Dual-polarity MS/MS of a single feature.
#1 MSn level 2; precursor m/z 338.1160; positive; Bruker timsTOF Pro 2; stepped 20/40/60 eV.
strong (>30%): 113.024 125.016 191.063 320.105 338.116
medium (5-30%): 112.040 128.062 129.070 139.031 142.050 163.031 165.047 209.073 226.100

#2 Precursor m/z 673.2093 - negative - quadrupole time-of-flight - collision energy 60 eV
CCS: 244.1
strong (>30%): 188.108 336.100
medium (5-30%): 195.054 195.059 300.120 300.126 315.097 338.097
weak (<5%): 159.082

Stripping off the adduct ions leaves 337.1087 from 338.1160 as [M+H]+; 337.1083 from 673.2093 as [2M-H]-.
- From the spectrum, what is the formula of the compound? C17H20ClNO4
- What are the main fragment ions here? from the [M+H]+ precursor, 320.105 C17H19ClNO3+; 191.063 C12H12Cl+; 163.031 C10H8Cl+; 125.016 C7H6Cl+; 113.024 C5H5O3+
- Top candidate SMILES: O=C(O)C1CC1C(=O)NCC1(c2ccccc2Cl)CCOCC1
